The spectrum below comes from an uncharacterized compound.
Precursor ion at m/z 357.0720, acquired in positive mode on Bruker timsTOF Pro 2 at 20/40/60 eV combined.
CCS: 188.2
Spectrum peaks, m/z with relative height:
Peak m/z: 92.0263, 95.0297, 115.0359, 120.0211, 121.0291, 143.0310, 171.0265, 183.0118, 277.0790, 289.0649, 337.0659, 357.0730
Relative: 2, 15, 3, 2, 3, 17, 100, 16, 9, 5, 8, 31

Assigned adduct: [M+H]+. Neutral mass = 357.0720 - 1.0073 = 356.0647 Da.
Candidates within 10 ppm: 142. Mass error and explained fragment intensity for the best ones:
C13H8F4N6O2 +0.7 ppm, 100%
C15H14F2N2O4S +1.4 ppm, 100%
C16H10F2N6S -2.4 ppm, 100%
C14H16ClF3O5 +2.5 ppm, 100%
C15H14F2N2O4S and C13H8F4N6O2 explain the fragments about equally well. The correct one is C15H14F2N2O4S (+1.4 ppm, RDBE 9).
Proposed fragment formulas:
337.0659 C15H14FN2O4S+, loss of hydrogen fluoride (FH)
277.0790 C14H11F2N2O2+, loss of CH4O2S
143.0310 C7H5F2O+, loss of C8H10N2O3S
95.0297 C6H4F+, loss of C9H11FN2O4S
Pieces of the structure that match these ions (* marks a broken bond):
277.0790 *Nc1ccc(NC(=O)c2cccc(OC(F)F)c2)cc1
143.0310 *c1cccc(OC(F)F)c1
Final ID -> CS(=O)(=O)Nc1ccc(NC(=O)c2cccc(OC(F)F)c2)cc1 | C15H14F2N2O4S
